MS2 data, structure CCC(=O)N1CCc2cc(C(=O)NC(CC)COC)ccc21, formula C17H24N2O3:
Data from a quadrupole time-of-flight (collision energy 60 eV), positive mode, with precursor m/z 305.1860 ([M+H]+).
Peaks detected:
91.055:175[C7H7+] 117.058:237[C8H7N+] 118.065:999[C8H8N+] 146.061:959[C9H8NO+]
Ion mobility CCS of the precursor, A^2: 177.8
